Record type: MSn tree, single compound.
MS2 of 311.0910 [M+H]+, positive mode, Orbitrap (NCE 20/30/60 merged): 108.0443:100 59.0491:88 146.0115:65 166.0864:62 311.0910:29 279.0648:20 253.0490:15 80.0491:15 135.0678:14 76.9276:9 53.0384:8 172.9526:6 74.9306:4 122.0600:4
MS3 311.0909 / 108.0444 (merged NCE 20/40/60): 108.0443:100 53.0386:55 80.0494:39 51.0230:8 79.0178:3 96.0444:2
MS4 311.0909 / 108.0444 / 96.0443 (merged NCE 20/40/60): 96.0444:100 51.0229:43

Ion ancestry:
C13H16ClN4O3+, minus C7H10ClN3O2 gives C6H6NO+, minus C gives C5H6NO+
Q: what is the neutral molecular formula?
C13H15ClN4O3
Translate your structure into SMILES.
COCCOc1ccc(CNc2cn[nH]c(=O)c2Cl)cn1
